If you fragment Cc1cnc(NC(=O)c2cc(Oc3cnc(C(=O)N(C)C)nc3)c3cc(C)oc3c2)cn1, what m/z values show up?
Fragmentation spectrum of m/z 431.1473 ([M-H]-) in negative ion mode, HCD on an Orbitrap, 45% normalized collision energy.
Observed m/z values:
strong (>30%): 138.0671 166.0620
medium (5-30%): 41.9981 108.0563 134.0356
